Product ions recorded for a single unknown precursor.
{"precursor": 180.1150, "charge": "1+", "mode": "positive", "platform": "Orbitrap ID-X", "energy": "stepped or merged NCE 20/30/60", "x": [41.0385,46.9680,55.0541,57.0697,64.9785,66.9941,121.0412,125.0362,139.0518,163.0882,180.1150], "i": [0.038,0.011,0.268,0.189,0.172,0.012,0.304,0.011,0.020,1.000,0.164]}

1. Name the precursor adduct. [M+H]+
2. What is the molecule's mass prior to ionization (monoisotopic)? 179.1075
3. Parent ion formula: C7H19NO2P+
4. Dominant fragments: 163.0882 C7H16O2P+; 121.0412 C4H10O2P+; 64.9785 H2O2P+; 57.0697 C4H9+; 55.0541 C4H7+
5. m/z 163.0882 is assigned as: C7H16O2P+
6. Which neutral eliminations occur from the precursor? H3N (ammonia) to 163.0882
7. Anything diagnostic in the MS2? 57.0697 = butyl cation
8. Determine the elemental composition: C7H18NO2P
9. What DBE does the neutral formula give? 0
10. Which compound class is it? Organophosphorus compounds
11. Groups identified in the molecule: primary amine
12. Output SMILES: CCCCP(=O)(O)CCCN
